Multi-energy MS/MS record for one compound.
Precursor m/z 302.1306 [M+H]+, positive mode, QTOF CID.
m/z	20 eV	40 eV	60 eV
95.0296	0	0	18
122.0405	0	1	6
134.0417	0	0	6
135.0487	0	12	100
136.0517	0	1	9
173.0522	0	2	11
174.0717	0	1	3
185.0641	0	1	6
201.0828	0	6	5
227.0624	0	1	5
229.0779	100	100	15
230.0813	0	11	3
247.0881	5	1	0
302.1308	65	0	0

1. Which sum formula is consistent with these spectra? C16H16FN3O2
2. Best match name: 1-[1-(2-fluorophenyl)-1H,4H,5H,6H-cyclopenta[c]pyrazole-3-carbonyl]azetidin-3-ol
3. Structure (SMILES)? O=C(c1nn(-c2ccccc2F)c2c1CCC2)N1CC(O)C1
